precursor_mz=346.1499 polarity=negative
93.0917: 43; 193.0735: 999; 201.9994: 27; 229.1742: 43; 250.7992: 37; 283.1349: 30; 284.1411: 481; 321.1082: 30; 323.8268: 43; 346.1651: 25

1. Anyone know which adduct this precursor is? [M-H]-
2. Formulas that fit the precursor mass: C14H20F3N5O2 (+0.8 ppm), C13H24F3NO6 (+4.6 ppm), C11H21N7O6 (+5.3 ppm); 49 CHNOPSFCl formulas within 10 ppm
3. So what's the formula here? C14H20F3N5O2
4. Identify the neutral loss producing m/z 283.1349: CH2FNO
5. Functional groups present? urea; piperidine; trifluoromethyl
6. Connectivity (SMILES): O=C(NCc1nnc(C2CCCO2)[nH]1)N1CCCC(C(F)(F)F)C1
7. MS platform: Bruker timsTOF Pro 2
8. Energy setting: 20 eV
9. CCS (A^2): 191.7
